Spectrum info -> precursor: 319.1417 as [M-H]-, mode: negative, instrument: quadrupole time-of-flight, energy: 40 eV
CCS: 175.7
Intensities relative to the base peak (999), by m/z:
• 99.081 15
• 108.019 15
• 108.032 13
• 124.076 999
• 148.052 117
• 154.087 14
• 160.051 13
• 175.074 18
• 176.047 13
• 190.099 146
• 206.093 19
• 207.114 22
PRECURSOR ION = C15H19N4O4-
FORMULA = C15H20N4O4
SMILES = CC(C)(C)c1cc(C(=O)Nc2cnn(C(C)(C)C(=O)O)c2)no1
NAME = 2-[4-(5-tert-butyl-1,2-oxazole-3-amido)-1H-pyrazol-1-yl]-2-methylpropanoic acid
